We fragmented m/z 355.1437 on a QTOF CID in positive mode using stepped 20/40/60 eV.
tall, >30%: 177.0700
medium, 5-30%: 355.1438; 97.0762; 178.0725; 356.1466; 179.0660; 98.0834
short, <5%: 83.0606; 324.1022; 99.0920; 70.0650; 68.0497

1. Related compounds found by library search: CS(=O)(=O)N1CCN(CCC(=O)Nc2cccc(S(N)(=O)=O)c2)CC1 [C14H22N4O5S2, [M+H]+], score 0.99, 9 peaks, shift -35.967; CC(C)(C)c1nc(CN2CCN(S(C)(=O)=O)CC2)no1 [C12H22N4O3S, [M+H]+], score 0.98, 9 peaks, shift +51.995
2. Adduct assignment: [M+H]+
3. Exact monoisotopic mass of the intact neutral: 354.1362
4. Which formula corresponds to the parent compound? C15H22N4O4S
5. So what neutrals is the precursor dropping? CH5N (methylamine) to 324.1022
6. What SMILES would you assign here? CNC(=O)c1cccc(NC(=O)CN2CCN(S(C)(=O)=O)CC2)c1
